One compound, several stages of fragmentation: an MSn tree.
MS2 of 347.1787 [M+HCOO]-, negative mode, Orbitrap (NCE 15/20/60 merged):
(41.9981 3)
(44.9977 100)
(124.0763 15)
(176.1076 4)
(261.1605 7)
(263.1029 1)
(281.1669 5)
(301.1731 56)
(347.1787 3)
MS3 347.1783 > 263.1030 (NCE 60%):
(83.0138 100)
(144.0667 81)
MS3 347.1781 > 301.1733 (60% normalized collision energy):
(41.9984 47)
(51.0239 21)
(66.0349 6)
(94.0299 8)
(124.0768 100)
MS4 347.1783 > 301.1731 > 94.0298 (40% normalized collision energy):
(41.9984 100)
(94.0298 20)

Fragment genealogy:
C16H25F2N2O4- -(CH2O2)-> C15H23F2N2O2- -(C10H19F2NO)-> C5H4NO-
formula	C15H24F2N2O2
smiles	CC(C)NC(=O)C1CCCC(NC(=O)C2C(C)C2(F)F)C1
